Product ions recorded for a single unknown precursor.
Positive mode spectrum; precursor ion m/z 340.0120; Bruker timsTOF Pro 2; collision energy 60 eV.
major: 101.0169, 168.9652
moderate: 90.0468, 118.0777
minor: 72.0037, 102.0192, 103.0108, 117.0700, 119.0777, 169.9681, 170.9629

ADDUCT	[M+H]+
NEUTRAL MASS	339.0041
FRAGMENTS	118.0777 C9H10+; 117.0700 C9H9+; 101.0169 C3H5N2S+
FORMULA	C13H14BrN3OS
RDBE	8
NAME	N-[2-(2-bromophenyl)propan-2-yl]-4-methyl-1,2,3-thiadiazole-5-carboxamide
SMILES	Cc1nnsc1C(=O)NC(C)(C)c1ccccc1Br
